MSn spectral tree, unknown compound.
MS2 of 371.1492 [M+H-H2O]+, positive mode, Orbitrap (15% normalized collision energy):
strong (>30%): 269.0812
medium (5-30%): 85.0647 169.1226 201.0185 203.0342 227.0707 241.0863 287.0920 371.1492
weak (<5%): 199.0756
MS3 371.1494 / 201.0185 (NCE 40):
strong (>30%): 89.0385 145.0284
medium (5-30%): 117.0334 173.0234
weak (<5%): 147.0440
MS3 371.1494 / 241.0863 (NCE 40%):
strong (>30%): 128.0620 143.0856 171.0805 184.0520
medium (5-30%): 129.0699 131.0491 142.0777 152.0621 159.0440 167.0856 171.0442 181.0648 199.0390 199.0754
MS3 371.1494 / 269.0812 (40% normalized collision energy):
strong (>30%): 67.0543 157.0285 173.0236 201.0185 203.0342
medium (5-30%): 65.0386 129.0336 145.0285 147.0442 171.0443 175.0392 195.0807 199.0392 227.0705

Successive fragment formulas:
C21H23O6+, minus C10H18O2 gives C11H5O4+
C21H23O6+, minus C6H10O3 gives C15H13O3+
C21H23O6+, minus C5H10O2 gives C16H13O4+
formula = C21H24O7
class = Furanocoumarins
smiles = CC(C)CC(=O)OC(COc1c2occc2cc2ccc(=O)oc12)C(C)(C)O
name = Heraclenol 2'-O-isovalerate
